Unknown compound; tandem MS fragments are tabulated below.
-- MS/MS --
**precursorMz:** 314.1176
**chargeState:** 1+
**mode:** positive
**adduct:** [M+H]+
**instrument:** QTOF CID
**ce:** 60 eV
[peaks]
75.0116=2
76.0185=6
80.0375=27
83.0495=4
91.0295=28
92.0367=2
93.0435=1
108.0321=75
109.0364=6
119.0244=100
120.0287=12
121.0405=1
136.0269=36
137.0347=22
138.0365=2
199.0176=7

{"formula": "C13H19N3O4S", "smiles": "CN(CC1CCOC1)C(=O)Nc1ccc(S(C)(=O)=O)nc1"}
